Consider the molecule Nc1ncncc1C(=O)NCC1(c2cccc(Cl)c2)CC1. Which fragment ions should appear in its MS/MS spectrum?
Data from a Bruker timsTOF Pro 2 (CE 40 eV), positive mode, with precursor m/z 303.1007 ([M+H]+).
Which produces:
# intense, > 30 %
122.036 [C5H4N3O+]	130.078 [C10H10+]	129.071 [C10H9+]	137.016 [C8H6Cl+]	139.062 [C5H7N4O+]
# moderate, 5–30 %
125.016 [C7H6Cl+]	95.025	165.047 [C10H10Cl+]	121.052 [C5H5N4+]	128.063 [C10H8+]	150.054 [C6H6N4O+]	102.047 [C8H6+]
